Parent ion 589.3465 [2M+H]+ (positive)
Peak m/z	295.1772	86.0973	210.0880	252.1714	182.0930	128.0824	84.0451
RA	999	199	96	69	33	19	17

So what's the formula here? C14H22N4O3
Please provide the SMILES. CC(C)CN1CC(C(=O)NCC(C)c2ncon2)CC1=O
Any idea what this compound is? 1-(2-methylpropyl)-N-[2-(1,2,4-oxadiazol-3-yl)propyl]-5-oxopyrrolidine-3-carboxamide
Instrument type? Bruker timsTOF Pro 2
Energy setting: stepped 20/40/60 eV
CCS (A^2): 241.1
